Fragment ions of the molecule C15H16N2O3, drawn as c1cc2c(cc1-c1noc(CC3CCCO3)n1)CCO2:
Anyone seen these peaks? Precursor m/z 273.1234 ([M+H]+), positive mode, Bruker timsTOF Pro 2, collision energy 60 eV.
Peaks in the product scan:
163.086	8
159.056	9 [C9H7N2O+]
131.061	7 [C8H7N2+]
119.049	44 [C8H7O+]
108.083	6
104.050	7
91.055	100 [C7H7+]
77.039	15 [C6H5+]
71.049	95 [C4H7O+]
68.997	16
65.039	14 [C5H5+]
